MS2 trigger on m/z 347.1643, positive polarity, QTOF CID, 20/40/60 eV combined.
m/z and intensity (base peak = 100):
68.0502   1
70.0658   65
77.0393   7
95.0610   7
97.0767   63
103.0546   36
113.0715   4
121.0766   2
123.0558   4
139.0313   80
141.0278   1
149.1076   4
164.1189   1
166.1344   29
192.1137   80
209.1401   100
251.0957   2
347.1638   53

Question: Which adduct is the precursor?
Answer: [M+H]+
Question: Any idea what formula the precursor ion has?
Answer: C18H24ClN4O+
Question: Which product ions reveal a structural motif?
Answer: 77.0393 = phenyl; 70.0658 = pyrrolinium (proline/pyrrolidine immonium)
Question: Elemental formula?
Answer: C18H23ClN4O
Question: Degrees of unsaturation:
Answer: 9
Question: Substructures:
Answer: urea; benzene ring; pyrrolidine; pyrazole; aryl chloride
Question: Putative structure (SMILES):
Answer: CC(NC(=O)N1CCCC1Cc1ccnn1C)c1ccc(Cl)cc1
Question: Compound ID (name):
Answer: (2S)-N-[(1R)-1-(4-chlorophenyl)ethyl]-2-[(1-methyl-1H-pyrazol-5-yl)methyl]pyrrolidine-1-carboxamide
